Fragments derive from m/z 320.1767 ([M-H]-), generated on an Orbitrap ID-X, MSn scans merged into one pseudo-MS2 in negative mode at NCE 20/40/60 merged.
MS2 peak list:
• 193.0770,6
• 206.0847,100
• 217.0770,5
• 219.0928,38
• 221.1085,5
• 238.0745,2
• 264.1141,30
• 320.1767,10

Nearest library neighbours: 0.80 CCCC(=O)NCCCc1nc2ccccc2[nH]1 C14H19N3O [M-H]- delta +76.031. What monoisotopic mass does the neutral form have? 321.1841. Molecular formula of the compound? C20H23N3O. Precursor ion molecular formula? C20H22N3O-. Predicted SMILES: CC(C)(C)NC(=O)CCc1ccc2nc(-c3ccccc3)[nH]c2c1.
